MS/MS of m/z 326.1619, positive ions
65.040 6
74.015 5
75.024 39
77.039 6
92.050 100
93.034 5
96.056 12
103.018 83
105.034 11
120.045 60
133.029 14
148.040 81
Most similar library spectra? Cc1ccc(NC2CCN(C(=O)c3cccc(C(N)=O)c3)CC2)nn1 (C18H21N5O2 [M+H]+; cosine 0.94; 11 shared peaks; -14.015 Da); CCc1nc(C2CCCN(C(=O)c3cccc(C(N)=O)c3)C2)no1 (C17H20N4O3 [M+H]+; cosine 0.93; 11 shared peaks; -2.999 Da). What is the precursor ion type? [M+H]+. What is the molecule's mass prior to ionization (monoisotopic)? 325.1539. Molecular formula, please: C17H19N5O2. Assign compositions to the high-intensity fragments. 148.040 C8H6NO2+, 120.045 C7H6NO+, 103.018 C7H3O+, 92.050 C6H6N+, 75.024 C6H3+. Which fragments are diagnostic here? 105.034 = benzoyl, 77.039 = phenyl. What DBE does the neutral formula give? 11. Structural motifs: amide, benzene ring, piperidine. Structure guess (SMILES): c1cnnc(NC2CCN(C(=O)c3cccc(C(N)=O)c3)CC2)c1. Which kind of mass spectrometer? Bruker timsTOF Pro 2. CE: 60 eV. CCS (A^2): 173.5.
